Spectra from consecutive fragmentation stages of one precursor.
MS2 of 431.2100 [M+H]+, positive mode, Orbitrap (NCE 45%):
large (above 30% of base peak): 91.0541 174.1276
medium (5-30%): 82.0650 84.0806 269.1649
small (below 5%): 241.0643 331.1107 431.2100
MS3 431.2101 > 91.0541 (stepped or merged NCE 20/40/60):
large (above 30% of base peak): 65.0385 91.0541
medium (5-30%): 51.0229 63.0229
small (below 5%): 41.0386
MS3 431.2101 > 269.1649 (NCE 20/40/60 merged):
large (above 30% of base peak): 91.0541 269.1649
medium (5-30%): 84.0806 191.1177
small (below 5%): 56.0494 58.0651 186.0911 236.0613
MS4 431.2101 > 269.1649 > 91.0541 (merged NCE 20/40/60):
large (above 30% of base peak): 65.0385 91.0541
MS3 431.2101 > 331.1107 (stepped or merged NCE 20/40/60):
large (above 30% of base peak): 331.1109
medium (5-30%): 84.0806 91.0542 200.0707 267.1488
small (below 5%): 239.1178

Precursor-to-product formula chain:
C22H31N4O3S+ -(C15H24N4O3S)-> C7H7+
C22H31N4O3S+ -(C5H12N2)-> C17H19N2O3S+
Formula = C22H30N4O3S
Smiles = CCN1CCCn2cc(S(=O)(=O)NC3CCN(Cc4ccccc4)CC3)cc2C1=O
Name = N-(1-BENZYLPIPERIDIN-4-YL)-2-ETHYL-1-OXO-1H,2H,3H,4H,5H-PYRROLO[1,2-A][1,4]DIAZEPINE-8-SULFONAMIDE
